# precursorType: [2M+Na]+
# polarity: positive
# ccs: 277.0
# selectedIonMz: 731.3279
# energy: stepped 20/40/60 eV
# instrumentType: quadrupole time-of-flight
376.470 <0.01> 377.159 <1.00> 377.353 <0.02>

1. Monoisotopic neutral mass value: 354.1692
2. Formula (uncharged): C19H22N4O3
3. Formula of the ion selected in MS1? C38H44N8NaO6+
4. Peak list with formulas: 377.159 C19H22N4NaO3+
5. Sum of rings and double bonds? 11
